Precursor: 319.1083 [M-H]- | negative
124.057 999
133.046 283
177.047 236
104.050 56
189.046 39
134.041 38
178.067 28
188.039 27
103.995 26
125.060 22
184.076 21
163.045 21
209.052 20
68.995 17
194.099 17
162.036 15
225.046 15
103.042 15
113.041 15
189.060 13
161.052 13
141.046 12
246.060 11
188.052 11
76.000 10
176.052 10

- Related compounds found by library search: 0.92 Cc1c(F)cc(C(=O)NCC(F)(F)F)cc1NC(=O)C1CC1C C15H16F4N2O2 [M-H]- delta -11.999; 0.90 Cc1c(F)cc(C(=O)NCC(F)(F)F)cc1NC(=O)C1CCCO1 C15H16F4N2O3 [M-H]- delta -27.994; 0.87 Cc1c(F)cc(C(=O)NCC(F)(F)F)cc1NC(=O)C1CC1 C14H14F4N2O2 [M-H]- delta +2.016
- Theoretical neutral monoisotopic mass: 320.1148
- Possible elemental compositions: C9H22F2N4O2S2 (+1.1 ppm), C14H16F4N2O2 (+2.5 ppm), C15H12N8O (+6.8 ppm), C18H21ClO3 (-7.3 ppm), C11H21ClN6OS (-9.5 ppm); 58 CHNOPSFCl formulas within 10 ppm
- What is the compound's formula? C14H16F4N2O2
- From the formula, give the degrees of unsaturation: 6
- Best-matching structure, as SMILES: Cc1c(F)cc(C(=O)NCC(F)(F)F)cc1NC(=O)C(C)C
- Instrument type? Bruker timsTOF Pro 2
- Which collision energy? 60 eV
- CCS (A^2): 167.8
